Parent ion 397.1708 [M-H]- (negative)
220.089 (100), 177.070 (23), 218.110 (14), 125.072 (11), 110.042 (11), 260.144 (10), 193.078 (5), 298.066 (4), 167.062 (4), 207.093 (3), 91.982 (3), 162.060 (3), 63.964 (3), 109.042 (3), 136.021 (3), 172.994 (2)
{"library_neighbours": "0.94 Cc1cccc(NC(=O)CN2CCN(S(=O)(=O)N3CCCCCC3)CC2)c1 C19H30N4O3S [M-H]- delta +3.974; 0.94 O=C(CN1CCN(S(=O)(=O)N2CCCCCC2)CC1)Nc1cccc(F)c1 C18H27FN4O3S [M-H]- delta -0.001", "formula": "C18H27FN4O3S", "groups": "amide; tertiary amine; sulfonamide; benzene ring; piperazine; aryl fluoride", "name": "2-[4-(azepane-1-sulfonyl)piperazin-1-yl]-N-(4-fluorophenyl)acetamide", "smiles": "O=C(CN1CCN(S(=O)(=O)N2CCCCCC2)CC1)Nc1ccc(F)cc1", "instrument": "Bruker timsTOF Pro 2", "collision_energy": "40 eV", "ccs": "187.4"}
